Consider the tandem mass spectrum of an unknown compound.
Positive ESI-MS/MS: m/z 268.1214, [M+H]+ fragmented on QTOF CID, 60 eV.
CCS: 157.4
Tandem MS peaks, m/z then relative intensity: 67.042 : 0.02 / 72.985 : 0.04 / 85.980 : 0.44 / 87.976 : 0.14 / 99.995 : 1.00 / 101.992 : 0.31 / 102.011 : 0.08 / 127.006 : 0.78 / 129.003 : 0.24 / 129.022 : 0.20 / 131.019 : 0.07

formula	C13H18ClN3O
rdbe	6
smiles	Cc1ncc(Cl)c(C(=O)N2CCCCCCC2)n1
